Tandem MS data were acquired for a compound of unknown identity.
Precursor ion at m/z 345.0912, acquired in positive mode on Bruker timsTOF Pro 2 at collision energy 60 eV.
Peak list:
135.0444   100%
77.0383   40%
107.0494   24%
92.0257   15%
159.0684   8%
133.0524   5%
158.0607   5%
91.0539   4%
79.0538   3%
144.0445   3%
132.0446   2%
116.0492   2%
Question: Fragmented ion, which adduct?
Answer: [M+H]+
Question: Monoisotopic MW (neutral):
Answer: 344.0831
Question: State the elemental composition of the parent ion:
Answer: C17H17N2O4S+
Question: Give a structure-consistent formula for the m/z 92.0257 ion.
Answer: C6H4O+
Question: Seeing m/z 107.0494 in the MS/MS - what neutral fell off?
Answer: C10H10N2O3S
Question: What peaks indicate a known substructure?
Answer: 77.0383 = phenyl
Question: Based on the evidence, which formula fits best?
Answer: C17H16N2O4S
Question: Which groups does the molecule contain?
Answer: methoxy, benzene ring
Question: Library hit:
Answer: 5-(4-methoxyphenyl)-3-[(3-methylbenzenesulfonyl)methyl]-1,2,4-oxadiazole
Question: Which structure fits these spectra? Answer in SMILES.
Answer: COc1ccc(-c2nc(CS(=O)(=O)c3cccc(C)c3)no2)cc1
